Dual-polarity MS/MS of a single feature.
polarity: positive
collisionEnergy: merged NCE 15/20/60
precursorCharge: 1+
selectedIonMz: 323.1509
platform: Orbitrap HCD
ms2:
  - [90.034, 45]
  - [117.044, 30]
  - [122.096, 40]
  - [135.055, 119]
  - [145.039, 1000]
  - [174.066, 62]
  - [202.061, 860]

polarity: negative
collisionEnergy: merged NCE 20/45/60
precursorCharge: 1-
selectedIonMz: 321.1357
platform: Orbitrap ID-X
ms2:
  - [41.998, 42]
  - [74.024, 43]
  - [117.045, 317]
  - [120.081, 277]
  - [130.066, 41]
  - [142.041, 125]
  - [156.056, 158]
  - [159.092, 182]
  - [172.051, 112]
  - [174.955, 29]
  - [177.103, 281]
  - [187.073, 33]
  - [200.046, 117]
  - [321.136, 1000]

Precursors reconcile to 322.1436 from 323.1509 as [M+H]+, 322.1430 from 321.1357 as [M-H]-.
Q: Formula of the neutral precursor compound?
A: C18H18N4O2
Q: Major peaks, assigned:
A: from the [M-H]- precursor, 177.103 C10H13N2O-; 159.092 C10H11N2-; 156.056 C9H6N3-; 120.081 C8H10N-; 117.045 C7H5N2-
Q: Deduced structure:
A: Cc1cccc(C)c1NC(=O)CNC(=O)c1ccc2[nH]ncc2c1
